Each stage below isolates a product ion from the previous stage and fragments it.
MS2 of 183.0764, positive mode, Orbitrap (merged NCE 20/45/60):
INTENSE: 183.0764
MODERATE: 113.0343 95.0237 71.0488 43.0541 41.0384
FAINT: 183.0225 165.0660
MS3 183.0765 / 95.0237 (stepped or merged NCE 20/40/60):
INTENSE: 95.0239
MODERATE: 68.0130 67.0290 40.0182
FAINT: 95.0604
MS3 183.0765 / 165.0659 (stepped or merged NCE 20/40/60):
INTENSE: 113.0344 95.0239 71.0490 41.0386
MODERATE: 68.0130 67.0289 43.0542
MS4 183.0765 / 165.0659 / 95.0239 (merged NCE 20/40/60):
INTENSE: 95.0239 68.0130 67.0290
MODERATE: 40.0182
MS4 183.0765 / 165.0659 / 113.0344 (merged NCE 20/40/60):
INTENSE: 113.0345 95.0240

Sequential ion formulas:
C8H11N2O3+, minus C4H8O2 gives C4H3N2O+
C8H11N2O3+, minus H2O gives C8H9N2O2+, minus C4H6O gives C4H3N2O+
C8H11N2O3+, minus H2O gives C8H9N2O2+, minus C4H4 gives C4H5N2O2+
Q: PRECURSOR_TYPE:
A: [M+H]+
Q: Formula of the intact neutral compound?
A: C8H10N2O3
Q: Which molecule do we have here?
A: 1-(Oxolan-3-yl)-1H-imidazole-4-carboxylic acid
Q: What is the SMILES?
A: O=C(O)c1cn(C2CCOC2)cn1
